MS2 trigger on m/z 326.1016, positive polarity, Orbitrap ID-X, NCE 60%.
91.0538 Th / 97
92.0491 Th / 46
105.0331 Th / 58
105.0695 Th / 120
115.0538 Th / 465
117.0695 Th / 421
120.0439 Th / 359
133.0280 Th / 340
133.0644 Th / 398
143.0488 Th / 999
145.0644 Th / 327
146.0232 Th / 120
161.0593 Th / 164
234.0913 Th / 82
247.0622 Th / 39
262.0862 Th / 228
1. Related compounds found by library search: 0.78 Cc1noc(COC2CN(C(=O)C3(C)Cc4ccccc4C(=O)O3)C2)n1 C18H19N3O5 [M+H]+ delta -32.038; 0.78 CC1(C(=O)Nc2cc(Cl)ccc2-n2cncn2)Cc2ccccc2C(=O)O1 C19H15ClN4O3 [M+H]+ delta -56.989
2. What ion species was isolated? [M+H]+
3. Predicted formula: C18H15NO5
4. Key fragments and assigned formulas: 262.0862 C17H12NO2+, 145.0644 C10H9O+, 143.0488 C10H7O+, 133.0644 C9H9O+, 133.0280 C8H5O2+, 120.0439 C7H6NO+, 117.0695 C9H9+, 115.0538 C9H7+
5. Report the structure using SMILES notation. CC1(C(=O)Nc2ccccc2C(=O)O)Cc2ccccc2C(=O)O1
